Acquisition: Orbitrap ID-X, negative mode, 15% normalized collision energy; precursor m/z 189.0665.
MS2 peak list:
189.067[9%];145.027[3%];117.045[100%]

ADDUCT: [M-H]-
FORMULA: C10H10N2O2
FRAGMENTS: 117.045 C7H5N2-
RDBE: 7
SMILES: c1nc2ccccc2n1CCC(=O)O
